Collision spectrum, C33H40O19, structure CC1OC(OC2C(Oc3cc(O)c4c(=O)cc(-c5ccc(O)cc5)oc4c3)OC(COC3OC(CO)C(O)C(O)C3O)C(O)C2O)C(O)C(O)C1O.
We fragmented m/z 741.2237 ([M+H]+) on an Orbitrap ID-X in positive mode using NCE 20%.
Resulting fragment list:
85.028 3 (C4H5O2+)
129.054 4 (C6H9O3+)
271.060 100 (C15H11O5+)
433.113 4 (C21H21O10+)
579.171 8 (C27H31O14+)
